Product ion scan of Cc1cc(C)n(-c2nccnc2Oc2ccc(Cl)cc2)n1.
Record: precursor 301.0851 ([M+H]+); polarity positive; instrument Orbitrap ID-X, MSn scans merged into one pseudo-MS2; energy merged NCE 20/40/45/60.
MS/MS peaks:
w up to 5%	117.057	67.029 [C3H3N2+]	238.121 [C14H14N4+]	173.082 [C9H9N4+]	95.060 [C5H7N2+]	125.071	132.056	142.053 [C9H6N2+]	80.049 [C5H6N+]	133.063	150.010	273.090 [C14H14ClN4+]	140.026	109.076
m 5 to 30%	136.087	232.064	260.059
s over 30%	301.085 [C15H14ClN4O+]
